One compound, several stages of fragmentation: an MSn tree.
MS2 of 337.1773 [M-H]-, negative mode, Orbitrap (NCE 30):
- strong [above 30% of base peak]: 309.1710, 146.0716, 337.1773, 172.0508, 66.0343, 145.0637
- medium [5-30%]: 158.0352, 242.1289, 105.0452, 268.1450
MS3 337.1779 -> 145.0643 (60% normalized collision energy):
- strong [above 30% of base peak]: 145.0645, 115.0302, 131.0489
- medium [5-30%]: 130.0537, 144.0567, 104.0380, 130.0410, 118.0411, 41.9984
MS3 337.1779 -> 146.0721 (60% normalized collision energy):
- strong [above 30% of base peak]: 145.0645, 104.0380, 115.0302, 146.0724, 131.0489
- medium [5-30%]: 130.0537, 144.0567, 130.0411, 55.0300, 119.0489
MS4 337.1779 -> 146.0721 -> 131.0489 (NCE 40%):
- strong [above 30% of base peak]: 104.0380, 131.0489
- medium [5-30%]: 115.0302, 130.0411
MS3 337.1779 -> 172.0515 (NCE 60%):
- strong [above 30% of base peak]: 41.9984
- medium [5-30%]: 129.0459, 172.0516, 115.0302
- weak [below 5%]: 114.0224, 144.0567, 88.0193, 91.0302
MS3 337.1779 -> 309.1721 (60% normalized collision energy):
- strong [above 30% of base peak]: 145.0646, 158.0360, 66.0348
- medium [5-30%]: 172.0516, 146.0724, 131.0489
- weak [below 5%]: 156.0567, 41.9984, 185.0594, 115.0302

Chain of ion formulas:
C18H21N6O- -(N2)-> C18H21N4O-
{"formula": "C18H22N6O", "smiles": "Cc1nnnn1-c1cccc(NC(=O)C(CC(C)C)n2cccc2)c1"}
